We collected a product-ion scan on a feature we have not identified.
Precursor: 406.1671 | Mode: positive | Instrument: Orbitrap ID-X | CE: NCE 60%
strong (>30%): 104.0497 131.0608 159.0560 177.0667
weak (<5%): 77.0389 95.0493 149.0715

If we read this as [M+H]+, the neutral should be 406.1671 - 1.0073 = 405.1598 Da.
formula_candidates=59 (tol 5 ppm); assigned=C22H20FN5O2; error=-0.7 ppm; rdbe=15
Interpretation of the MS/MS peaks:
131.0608 C8H7N2+, loss of C14H14FN3O2
95.0493 C6H7O+, loss of C16H14FN5O
Substructures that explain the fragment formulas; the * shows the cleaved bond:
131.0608 *c1cc(C)cc2cn[nH]c12
Formula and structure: C22H20FN5O2; Cc1cc(C(=O)N2CCCC(c3nc(-c4cccc(F)c4)no3)C2)c2[nH]ncc2c1
